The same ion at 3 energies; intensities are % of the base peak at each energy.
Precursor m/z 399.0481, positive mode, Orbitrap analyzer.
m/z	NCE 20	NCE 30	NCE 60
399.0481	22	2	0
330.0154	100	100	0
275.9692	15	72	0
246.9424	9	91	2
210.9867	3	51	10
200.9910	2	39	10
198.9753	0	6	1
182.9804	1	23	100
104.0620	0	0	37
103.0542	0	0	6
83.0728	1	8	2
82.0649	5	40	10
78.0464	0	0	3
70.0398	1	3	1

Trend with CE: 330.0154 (C13H17BrNO2S+) dominant early, 182.9804 (C8H8Br+) dominant late.
Question: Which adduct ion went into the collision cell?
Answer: [M+H]+
Question: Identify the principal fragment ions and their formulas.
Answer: 330.0154 C13H17BrNO2S+; 275.9692 C9H11BrNO2S+; 246.9424 C8H8BrO2S+; 182.9804 C8H8Br+; 104.0620 C8H8+; 82.0649 C5H8N+
Question: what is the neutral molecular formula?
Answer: C15H19BrN4O2S
Question: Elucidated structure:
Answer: Cc1cc(Br)cc(C)c1S(=O)(=O)N1CCCC(n2cncn2)C1
